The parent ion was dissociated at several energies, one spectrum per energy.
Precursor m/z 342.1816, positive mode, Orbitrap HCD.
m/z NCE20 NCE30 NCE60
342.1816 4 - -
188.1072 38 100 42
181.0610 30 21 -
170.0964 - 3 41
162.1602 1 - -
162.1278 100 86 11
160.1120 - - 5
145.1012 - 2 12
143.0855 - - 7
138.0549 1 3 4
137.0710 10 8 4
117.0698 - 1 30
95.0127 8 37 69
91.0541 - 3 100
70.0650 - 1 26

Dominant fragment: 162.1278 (C11H16N+) at low energy, 91.0541 (C7H7+) at high energy.
Identify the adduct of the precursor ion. [M+H]+. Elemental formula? C19H23N3O3. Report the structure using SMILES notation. O=C(NCCNC(=O)N1CCCC1Cc1ccccc1)c1ccco1.
